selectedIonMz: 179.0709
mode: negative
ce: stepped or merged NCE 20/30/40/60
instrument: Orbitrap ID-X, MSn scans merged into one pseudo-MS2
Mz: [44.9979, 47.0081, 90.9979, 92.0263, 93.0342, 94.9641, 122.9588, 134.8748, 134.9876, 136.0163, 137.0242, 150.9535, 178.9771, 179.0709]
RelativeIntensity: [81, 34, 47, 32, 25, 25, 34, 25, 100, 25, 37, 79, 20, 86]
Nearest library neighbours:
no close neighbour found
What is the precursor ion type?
[M-H]-
Formula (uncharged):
C10H12O3
Ontology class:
Benzene and substituted derivatives / Benzoic acids and derivatives
SMILES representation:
c1(C(=O)OCCC)ccc(O)cc1
Assigned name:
Propylparaben
